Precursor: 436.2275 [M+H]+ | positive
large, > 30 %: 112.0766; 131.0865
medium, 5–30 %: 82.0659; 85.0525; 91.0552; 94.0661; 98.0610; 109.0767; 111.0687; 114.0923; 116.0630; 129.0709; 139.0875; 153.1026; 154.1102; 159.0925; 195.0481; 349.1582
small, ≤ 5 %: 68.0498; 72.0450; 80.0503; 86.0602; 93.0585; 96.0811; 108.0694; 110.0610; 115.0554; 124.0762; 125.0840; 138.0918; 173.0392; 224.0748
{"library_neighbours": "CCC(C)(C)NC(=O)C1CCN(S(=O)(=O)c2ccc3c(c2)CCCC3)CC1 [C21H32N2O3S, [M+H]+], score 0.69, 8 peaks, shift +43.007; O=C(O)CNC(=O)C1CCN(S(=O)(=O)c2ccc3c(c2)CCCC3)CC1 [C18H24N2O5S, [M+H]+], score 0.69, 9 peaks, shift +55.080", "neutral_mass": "435.2192", "formula": "C22H33N3O4S", "smiles": "O=C(NCCN1CCOCC1)C1CCN(S(=O)(=O)c2ccc3c(c2)CCCC3)CC1", "instrument": "Bruker timsTOF Pro 2", "collision_energy": "60 eV", "ccs": "202.9"}
